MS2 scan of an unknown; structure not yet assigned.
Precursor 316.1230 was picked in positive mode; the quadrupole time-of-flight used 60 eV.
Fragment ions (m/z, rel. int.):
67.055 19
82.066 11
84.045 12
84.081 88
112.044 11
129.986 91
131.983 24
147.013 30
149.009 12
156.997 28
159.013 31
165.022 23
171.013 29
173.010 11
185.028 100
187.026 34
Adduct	[M+H]+
Neutral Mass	315.1150
Formula	C14H19ClFN3O2
Rdbe	6
Groups	amide, methoxy, aniline nitrogen, pyridine, piperidine, aryl fluoride, aryl chloride
Smiles	COCCC(=O)N1CCC(Nc2ncc(Cl)cc2F)CC1
